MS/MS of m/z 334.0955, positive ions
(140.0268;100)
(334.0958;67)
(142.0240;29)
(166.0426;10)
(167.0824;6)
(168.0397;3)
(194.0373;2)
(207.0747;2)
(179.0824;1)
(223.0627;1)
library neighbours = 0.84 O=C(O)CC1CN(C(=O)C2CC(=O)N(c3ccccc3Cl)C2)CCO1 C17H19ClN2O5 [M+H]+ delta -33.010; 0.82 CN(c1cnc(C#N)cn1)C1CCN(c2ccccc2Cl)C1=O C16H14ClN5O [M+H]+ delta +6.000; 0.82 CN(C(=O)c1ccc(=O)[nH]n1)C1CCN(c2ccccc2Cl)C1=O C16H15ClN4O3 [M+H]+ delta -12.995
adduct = [M+H]+
formula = C16H16ClN3O3
rdbe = 10
groups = amide, lactam, benzene ring, aryl chloride
smiles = Cc1cc(C(=O)N(C)C2CCN(c3ccccc3Cl)C2=O)on1
instrument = Bruker timsTOF Pro 2
collision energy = 20 eV
ccs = 173.9
